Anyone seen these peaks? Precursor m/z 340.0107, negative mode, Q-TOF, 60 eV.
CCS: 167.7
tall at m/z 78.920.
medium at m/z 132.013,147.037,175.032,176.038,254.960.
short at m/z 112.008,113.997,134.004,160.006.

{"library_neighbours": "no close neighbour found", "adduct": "[M-H]-", "formula": "C13H13BrFN3O2", "fragments": "175.032 C9H4FN2O-, 147.037 C8H4FN2-, 78.920 Br-", "diagnostic_ions": "78.920 = bromide", "smiles": "[nH]1c(CC(=O)NC(C)C)nc2cc(F)c(Br)cc2c1=O"}
